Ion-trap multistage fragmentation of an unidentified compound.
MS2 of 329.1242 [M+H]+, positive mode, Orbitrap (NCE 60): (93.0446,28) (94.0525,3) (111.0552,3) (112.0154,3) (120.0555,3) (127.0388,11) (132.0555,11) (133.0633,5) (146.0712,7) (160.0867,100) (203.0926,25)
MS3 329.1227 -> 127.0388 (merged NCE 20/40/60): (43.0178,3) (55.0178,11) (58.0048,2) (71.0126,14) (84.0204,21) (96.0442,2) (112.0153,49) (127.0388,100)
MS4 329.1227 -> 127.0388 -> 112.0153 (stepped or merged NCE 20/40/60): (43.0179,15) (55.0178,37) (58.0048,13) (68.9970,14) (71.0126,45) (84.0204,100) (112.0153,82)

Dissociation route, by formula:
C16H17N4O4+ -(C10H10N4O)-> C6H7O3+ -(CH3)-> C5H4O3+
1. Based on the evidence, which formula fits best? C16H16N4O4
2. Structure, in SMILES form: COc1coc(C(=O)NCCCc2nnc3ccccn23)cc1=O
